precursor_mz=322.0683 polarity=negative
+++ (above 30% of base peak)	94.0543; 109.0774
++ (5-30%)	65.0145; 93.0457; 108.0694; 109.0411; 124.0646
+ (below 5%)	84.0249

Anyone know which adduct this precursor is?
[M-H]-
Theoretical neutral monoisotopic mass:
323.0751
Formula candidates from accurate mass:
C11H15F2N3O4S (+1.4 ppm), C11H18FN3O3S2 (-5.5 ppm), C9H19ClFNO8 (-8.5 ppm); 76 CHNOPSFCl formulas within 10 ppm
Q: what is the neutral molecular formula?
C11H15F2N3O4S
Give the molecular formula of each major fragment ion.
109.0774 C6H9N2-; 108.0694 C6H8N2-; 93.0457 C5H5N2-
What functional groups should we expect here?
carboxylic acid; sulfonamide; pyrrolidine; imidazole
Structure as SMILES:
CC(C)c1nc(S(=O)(=O)N2CC(F)(F)CC2C(=O)O)c[nH]1
Instrument:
Bruker timsTOF Pro 2
Energy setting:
60 eV
Collision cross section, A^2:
163.8
